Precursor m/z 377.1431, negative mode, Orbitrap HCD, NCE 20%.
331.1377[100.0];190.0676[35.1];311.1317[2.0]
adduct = [M+HCOO]-
neutral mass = 332.1449
formula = C17H18F2N4O
rdbe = 10
smiles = n1nc(C)ccc1N1CCCC(C(=O)Nc2ccc(F)cc2F)C1
